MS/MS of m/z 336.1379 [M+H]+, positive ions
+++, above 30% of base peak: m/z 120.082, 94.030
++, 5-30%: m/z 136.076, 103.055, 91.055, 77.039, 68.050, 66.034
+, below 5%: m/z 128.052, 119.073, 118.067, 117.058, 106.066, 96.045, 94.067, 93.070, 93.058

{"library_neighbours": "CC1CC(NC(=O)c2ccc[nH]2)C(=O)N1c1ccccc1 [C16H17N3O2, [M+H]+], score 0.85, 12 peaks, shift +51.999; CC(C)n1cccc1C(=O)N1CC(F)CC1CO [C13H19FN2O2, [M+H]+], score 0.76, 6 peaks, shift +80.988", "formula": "C16H21N3O3S", "precursor_ion": "C16H22N3O3S+", "fragments": "120.082 C8H10N+, 103.055 C8H7+, 94.030 C5H4NO+, 68.050 C4H6N+, 66.034 C4H4N+", "smiles": "CCc1ccc(NC(=O)c2cccn2C(C)C)cc1S(N)(=O)=O", "instrument": "Bruker timsTOF Pro 2", "collision_energy": "60 eV", "ccs": "185.1"}
